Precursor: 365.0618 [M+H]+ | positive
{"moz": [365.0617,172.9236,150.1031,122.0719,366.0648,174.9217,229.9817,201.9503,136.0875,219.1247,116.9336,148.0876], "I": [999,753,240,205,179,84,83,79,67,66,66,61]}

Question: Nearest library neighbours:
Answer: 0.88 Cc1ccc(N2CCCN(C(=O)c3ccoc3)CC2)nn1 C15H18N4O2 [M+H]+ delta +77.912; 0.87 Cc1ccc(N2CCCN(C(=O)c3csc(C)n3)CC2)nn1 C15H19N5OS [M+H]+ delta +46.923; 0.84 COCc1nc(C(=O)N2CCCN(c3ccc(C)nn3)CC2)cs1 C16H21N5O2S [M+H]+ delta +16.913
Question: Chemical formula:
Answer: C15H17BrN4O2
Question: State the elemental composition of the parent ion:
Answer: C15H18BrN4O2+
Question: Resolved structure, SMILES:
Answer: Cc1ccc(N2CCCN(C(=O)c3cc(Br)co3)CC2)nn1
Question: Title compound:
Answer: 1-(4-bromofuran-2-carbonyl)-4-(6-methylpyridazin-3-yl)-1,4-diazepane
Question: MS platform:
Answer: Bruker timsTOF Pro 2
Question: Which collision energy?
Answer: stepped 20/40/60 eV
Question: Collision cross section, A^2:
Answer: 171.3
